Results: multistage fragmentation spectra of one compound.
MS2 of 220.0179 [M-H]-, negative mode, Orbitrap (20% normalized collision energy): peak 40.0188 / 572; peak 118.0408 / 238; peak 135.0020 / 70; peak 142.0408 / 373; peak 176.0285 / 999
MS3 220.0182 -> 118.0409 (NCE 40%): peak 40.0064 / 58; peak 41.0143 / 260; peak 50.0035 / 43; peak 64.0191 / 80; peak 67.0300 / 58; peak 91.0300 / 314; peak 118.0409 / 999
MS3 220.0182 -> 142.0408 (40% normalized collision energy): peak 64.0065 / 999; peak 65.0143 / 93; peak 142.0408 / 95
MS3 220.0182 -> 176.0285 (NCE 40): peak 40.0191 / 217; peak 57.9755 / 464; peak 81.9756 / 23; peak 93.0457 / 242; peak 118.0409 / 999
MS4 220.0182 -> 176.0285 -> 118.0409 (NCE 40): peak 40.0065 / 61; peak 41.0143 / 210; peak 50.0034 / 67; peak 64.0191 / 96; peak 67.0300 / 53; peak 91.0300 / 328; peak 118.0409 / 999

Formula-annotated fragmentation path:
C9H6N3O2S- -(CO2)-> C8H6N3S- -(C2H2S)-> C6H4N3-
FORMULA	C9H7N3O2S
SMILES	c1ccnc(Nc2nc(C(=O)O)cs2)c1
